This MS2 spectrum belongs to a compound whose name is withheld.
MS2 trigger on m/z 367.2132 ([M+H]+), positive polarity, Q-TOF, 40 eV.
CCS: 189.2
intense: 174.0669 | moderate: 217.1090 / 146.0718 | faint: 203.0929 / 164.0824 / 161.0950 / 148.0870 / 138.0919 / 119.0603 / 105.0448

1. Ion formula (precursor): C21H27N4O2+
2. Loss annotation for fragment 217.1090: C10H14O
3. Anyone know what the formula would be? C21H26N4O2
4. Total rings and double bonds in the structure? 11
5. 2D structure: Cc1cc2ncc(C(=O)NCCOc3ccc(C(C)(C)C)cc3)c(C)n2n1
